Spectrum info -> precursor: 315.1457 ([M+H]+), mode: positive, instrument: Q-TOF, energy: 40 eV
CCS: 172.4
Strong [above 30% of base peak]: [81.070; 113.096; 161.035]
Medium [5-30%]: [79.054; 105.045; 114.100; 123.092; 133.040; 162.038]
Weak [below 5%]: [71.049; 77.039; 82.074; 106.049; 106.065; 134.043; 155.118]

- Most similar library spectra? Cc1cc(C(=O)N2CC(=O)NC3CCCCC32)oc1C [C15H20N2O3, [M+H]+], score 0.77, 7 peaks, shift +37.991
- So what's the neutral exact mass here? 314.1379
- Formula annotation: C16H18N4O3
- Anyone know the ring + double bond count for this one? 10
- Identify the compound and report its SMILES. COC1(c2noc(-c3cccc4[nH]c(=O)[nH]c34)n2)CCCCC1
